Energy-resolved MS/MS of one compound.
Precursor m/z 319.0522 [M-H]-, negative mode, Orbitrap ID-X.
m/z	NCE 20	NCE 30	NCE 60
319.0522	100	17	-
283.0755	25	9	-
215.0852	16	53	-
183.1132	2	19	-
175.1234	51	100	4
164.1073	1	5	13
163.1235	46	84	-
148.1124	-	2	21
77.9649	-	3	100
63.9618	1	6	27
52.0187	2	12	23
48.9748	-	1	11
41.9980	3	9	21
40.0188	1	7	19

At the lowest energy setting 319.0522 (C12H16ClN2O4S-) is the base peak; at the highest, 77.9649 (NO2S-) is.
formula	C12H17ClN2O4S
smiles	CCC1CCCN(C(=O)c2cc(S(N)(=O)=O)oc2Cl)C1
